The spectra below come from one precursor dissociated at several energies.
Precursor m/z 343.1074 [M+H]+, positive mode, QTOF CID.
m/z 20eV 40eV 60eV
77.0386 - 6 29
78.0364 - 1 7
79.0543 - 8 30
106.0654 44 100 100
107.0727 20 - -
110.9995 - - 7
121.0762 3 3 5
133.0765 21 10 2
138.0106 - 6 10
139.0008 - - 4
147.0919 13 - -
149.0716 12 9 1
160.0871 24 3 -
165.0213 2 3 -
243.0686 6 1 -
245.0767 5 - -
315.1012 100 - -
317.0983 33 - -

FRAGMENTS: 149.0716 C8H9N2O+; 147.0919 C9H11N2+; 133.0765 C8H9N2+; 107.0727 C7H9N+; 106.0654 C7H8N+; 79.0543 C6H7+; 77.0386 C6H5+
FORMULA: C16H15ClN6O
SMILES: Cc1cccnc1CNC(=O)Cn1nnc(-c2ccc(Cl)cc2)n1
